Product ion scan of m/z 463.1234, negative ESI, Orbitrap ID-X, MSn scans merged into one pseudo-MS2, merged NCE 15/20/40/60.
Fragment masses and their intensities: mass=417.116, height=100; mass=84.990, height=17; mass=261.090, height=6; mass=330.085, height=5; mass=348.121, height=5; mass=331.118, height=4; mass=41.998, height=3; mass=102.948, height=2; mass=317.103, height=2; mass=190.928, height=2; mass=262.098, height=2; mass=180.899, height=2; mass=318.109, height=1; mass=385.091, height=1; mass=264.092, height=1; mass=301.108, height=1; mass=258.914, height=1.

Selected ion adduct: [M+HCOO]-
Proposed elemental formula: C20H17F3N4O3
Which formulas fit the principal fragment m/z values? 417.116 C20H16F3N4O3-, 331.118 C17H14F3N4-, 84.990 CF3O-
Diagnostic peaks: 41.998 = cyanate
Class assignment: Diazines / Pyrimidines and pyrimidine derivatives
Proposed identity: GNF-5
Deduced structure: O=C(NCCO)c1cccc(-c2cc(Nc3ccc(OC(F)(F)F)cc3)ncn2)c1
